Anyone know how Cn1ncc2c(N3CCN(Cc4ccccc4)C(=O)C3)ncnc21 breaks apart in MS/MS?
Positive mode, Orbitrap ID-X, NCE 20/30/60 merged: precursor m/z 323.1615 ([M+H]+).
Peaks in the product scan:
#m/e	I
55.018	7
59.049	5
65.038	3
91.054	100
134.096	24
148.039	7
156.102	26
162.077	6
176.093	8
187.098	3
190.072	5
215.087	8
291.134	9
323.162	49
